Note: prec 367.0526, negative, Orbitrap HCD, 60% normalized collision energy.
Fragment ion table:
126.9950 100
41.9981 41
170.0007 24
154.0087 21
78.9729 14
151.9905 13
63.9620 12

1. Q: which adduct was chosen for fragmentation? [M-H]-
2. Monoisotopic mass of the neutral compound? 368.0598
3. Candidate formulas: C16H17ClN2O4S (+0.3 ppm), C18H8N8S (+1.7 ppm), C11H12ClF3N6O3 (-3.5 ppm), C20H14FO4P (-4.1 ppm); 86 CHNOPSFCl formulas within 5 ppm
4. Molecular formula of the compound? C16H17ClN2O4S
5. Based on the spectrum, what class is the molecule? Benzene and substituted derivatives / Benzenesulfonamides
6. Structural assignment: COc1ccc(Cl)cc1C(=O)NCCc1ccc(S(N)(=O)=O)cc1
